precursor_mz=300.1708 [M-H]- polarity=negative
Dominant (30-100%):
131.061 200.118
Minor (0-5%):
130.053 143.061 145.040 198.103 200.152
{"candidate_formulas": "C12H24ClN7 (-0.3 ppm), C10H20FN9O (+2.0 ppm), C17H23N3O2 (-3.2 ppm); 8 CHNOPSFCl formulas within 5 ppm", "formula": "C17H23N3O2", "fragments": "200.118 C12H14N3-, 131.061 C8H7N2-", "smiles": "CC(C)(C)OC(=O)N1CCCC(c2nc3ccccc3[nH]2)C1", "instrument": "Orbitrap ID-X", "collision_energy": "60% (normalized)"}
